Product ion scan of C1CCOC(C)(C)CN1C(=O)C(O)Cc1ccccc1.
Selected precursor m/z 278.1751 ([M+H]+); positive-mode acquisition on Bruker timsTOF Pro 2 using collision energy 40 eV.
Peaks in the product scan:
79.055 12; 84.081 22; 86.097 55; 91.054 20; 103.054 100; 112.112 24
121.065 20; 130.123 40
